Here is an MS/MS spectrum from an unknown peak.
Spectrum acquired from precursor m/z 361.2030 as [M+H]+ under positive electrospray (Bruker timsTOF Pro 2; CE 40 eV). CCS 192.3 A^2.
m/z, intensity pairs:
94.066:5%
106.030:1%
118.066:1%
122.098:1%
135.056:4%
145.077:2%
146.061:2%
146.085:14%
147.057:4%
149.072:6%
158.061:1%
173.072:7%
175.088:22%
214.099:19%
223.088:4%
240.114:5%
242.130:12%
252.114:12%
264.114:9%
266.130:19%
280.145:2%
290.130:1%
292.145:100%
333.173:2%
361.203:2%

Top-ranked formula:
C22H24N4O
Output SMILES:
c1cccc2c1N(C(=O)c1ccc(N3CCC(N4CC=CC4)C3)nc1)CC2
